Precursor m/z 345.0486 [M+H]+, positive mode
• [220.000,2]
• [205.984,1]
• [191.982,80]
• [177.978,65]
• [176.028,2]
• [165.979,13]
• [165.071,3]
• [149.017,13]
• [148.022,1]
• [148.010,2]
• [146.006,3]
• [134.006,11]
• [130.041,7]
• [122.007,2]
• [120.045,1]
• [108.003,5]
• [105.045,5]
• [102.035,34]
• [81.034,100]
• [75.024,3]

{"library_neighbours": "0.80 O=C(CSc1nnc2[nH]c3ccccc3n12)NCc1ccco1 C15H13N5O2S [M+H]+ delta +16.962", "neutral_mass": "344.0402", "formula": "C15H12N4O2S2", "fragments": "81.034 C5H5O+", "groups": "amide; thioether; benzene ring; furan; thiazole", "smiles": "O=C(CSc1nnc2sc3ccccc3n12)NCc1ccco1", "instrument": "Bruker timsTOF Pro 2", "collision_energy": "60 eV", "ccs": "179.0"}
